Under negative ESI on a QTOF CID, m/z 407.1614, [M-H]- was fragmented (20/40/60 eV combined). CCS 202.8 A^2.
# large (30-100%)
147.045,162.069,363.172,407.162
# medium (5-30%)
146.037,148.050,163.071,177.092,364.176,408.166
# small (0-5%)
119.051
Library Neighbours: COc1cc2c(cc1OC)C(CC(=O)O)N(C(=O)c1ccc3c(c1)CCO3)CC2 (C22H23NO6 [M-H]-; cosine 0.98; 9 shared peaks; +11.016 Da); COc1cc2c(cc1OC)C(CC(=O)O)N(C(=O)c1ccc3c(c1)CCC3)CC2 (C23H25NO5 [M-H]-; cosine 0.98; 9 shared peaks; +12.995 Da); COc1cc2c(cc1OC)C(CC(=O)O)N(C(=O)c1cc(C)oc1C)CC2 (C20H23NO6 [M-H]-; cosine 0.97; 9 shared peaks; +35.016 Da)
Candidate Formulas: C23H24N2O5 (+0.4 ppm), C23H24F4O2 (-6.3 ppm), C12H30ClFN6O4S (-8.6 ppm), C16H31ClF2O7 (-9.7 ppm); 145 CHNOPSFCl formulas within 10 ppm
Formula: C23H24N2O5
Neutral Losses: CO2 (carbon dioxide) to 363.172
Smiles: COc1cc2c(cc1OC)C(CC(=O)O)N(C(=O)c1cccc3c1ccn3C)CC2
Name: 2-[6,7-dimethoxy-2-(1-methyl-1H-indole-4-carbonyl)-1,2,3,4-tetrahydroisoquinolin-1-yl]acetic acid
